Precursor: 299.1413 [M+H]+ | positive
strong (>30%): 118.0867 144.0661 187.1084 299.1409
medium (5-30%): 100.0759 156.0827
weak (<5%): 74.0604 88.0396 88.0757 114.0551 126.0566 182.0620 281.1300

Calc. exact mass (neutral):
298.1329
Which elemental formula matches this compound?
C14H19FN2O4
Q: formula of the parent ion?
C14H20FN2O4+
In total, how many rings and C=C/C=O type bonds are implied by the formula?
6
Which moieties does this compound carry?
alcohol, urea, benzene ring, morpholine, aryl fluoride
Structure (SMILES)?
O=C(NCCOc1cccc(F)c1)N1CCOC(CO)C1
Instrument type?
Bruker timsTOF Pro 2
CE:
20 eV
CCS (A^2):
169.3
